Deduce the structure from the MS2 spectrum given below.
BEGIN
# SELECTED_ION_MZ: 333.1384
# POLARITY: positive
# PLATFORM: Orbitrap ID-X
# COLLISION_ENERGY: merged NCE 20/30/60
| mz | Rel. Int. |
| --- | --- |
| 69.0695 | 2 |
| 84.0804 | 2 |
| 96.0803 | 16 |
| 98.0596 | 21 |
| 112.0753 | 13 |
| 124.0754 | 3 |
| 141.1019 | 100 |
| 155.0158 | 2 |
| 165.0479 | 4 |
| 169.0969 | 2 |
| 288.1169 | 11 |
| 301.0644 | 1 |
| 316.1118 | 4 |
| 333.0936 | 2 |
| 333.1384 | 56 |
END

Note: [M+H]+ assumed; M = 333.1384 - 1.0073 = 332.1311 Da.
Candidates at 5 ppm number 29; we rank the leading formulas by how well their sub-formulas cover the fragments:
C16H20N4O2S +1.3 ppm, 99%
C13H21FN4O3S -2.2 ppm, 99%
C13H18F2N4O4 +4.6 ppm, 99%
C15H22ClFN2O3 +2.5 ppm, 98%
C14H22FN2O4P +3.0 ppm, 98%
Fragment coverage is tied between C16H20N4O2S and C13H18F2N4O4; the assignment is C16H20N4O2S (+1.3 ppm, RDBE 9).
Sub-formulas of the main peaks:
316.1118 C16H18N3O2S+, loss of ammonia (H3N)
288.1169 C15H18N3OS+, loss of formamide (or NH3 + CO) (CH3NO)
165.0479 C8H9N2S+, loss of C8H12N2O2
141.1019 C7H13N2O+, loss of C9H8N2OS
112.0753 C6H10NO+, loss of C10H11N3OS
98.0596 C5H8NO+, loss of C11H13N3OS
96.0803 C6H10N+, loss of C10H11N3O2S
Which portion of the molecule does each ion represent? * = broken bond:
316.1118 *C(=O)C1CCN(CC(=O)Nc2nc3ccc(C)cc3s2)CC1
288.1169 *C1CCN(CC(=O)Nc2nc3ccc(C)cc3s2)CC1
165.0479 *Nc1nc2ccc(C)cc2s1
141.1019 *CN1CCC(C(N)=O)CC1
Identified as c12ccc(C)cc1sc(NC(=O)CN1CCC(C(N)=O)CC1)n2 (molecular formula C16H20N4O2S).
